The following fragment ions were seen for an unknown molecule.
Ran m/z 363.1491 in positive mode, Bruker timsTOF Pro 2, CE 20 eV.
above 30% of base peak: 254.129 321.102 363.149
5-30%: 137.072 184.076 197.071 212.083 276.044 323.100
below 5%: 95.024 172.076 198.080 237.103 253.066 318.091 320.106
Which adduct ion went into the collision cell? [M+H]+
Best-fit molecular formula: C17H22N4O3S
Connectivity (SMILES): c12ccc(S(=O)(=O)NCC)cc1N(C(=O)c1cnn(C(C)C)c1)CC2
Proposed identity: N-ethyl-1-[1-(propan-2-yl)-1H-pyrazole-4-carbonyl]-2,3-dihydro-1H-indole-6-sulfonamide
